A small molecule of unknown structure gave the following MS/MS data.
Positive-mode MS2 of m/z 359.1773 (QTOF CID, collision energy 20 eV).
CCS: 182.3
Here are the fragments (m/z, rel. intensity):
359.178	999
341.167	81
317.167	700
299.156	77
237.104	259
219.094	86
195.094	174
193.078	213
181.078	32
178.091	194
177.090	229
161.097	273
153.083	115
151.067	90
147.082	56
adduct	[M+H]+
neutral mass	358.1693
precursor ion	C20H24FN2O3+
formula	C20H23FN2O3
rdbe	10
smiles	Cc1ccc(OCC(O)CN2CCC(=O)Nc3cc(F)ccc32)c(C)c1
